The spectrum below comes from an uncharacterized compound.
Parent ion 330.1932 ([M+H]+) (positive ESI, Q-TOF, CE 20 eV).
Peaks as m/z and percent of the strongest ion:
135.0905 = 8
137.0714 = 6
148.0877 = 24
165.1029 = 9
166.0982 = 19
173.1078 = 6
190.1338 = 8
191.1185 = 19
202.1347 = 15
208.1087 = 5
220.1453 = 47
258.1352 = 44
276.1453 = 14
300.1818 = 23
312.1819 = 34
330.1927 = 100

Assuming [M+H]+, subtracting the adduct gives 330.1932 - 1.0073 = 329.1859 Da for the neutral.
Candidates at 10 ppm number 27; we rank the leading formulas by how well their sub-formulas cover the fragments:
C17H23N5O2 +2.3 ppm, 97%
C15H28N3O3P -2.7 ppm, 90%
C9H25ClFN9O +1.4 ppm, 80%
Assigned: C17H23N5O2; ppm error +2.3; rings + double bonds 9.
Assigned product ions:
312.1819 C17H22N5O+, loss of water (H2O)
300.1818 C16H22N5O+, loss of formaldehyde (CH2O)
258.1352 C13H16N5O+, loss of C4H8O
220.1453 C12H18N3O+, loss of C5H6N2O
148.0877 C8H10N3+, loss of C9H14N2O2
Substructure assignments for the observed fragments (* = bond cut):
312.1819 *CCC(NCc1nc(C2CC2)no1)C(*)c1ccnn1CC1CC1
300.1818 *CC(NCc1nc(C2CC2)no1)C(*)c1ccnn1CC1CC1
220.1453 *CNC1CCOC1c1ccnn1CC1CC1
The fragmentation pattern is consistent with c1cc(C2OCCC2NCc2nc(C3CC3)no2)n(CC2CC2)n1, formula C17H23N5O2.
